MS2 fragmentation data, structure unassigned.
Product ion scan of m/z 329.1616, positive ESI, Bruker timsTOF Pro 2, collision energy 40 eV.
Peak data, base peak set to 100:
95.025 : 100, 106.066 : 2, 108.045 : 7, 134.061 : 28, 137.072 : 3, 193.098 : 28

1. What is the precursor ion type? [M+H]+
2. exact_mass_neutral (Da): 328.1535
3. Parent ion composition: C17H21N4O3+
4. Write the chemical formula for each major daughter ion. 193.098 C10H13N2O2+; 134.061 C8H8NO+; 108.045 C6H6NO+; 95.025 C4H3N2O+
5. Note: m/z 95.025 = C4H3N2O+
6. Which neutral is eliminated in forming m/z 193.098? C7H8N2O
7. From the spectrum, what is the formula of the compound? C17H20N4O3
8. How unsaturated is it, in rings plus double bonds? 10
9. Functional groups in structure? amide; benzene ring; pyrazole
10. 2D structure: CNC(=O)C1CN(C(=O)c2ccnn2C(C)C)c2ccccc2O1
